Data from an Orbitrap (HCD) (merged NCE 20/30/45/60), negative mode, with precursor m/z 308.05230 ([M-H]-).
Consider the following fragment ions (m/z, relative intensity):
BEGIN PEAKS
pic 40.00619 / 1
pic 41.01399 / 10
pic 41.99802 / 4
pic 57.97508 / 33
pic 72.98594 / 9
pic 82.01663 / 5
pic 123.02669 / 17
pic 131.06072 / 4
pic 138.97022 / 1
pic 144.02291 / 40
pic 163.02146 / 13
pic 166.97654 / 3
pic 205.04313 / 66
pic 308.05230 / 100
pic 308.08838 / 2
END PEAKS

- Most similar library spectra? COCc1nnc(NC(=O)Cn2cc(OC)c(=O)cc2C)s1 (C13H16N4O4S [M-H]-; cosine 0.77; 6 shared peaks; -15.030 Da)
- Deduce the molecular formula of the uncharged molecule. C13H15N3O2S2
- Compound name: N-(5-Methoxymethyl-[1,3,4]thiadiazol-2-yl)-2-p-tolylsulfanyl-acetamide
- What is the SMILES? n1nc(COC)sc1NC(=O)CSc1ccc(C)cc1
